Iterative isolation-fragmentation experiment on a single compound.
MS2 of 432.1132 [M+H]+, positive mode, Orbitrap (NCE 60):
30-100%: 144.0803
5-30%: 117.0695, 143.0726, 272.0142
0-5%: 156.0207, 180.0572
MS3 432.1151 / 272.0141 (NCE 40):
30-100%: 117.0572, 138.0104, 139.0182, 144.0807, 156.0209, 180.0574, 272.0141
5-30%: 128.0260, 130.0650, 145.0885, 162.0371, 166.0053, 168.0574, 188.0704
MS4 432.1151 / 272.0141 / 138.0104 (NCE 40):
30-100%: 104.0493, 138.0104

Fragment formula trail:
C21H23ClN3O3S+, minus C10H12N2 gives C11H11ClNO3S+, minus C4H6O3S gives C7H5ClN+
- Formula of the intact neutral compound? C21H22ClN3O3S
- Based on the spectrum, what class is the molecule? Sulfanilides
- SMILES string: O=C(NCCc1c[nH]c2ccccc12)c1ccc(Cl)c(N2CCCCS2(=O)=O)c1
